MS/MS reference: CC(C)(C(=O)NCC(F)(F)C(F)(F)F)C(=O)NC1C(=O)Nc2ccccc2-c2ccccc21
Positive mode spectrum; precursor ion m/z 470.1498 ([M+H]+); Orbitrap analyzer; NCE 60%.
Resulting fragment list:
ProductMz & Rel. Int. [%] & assignment \\
180.0811 & 100 & C13H10N+ \\
190.0653 & 18 & C14H8N+ \\
199.0158 & 2 &  \\
207.0921 & 5 & C14H11N2+ \\
218.0604 & 5 & C15H8NO+ \\
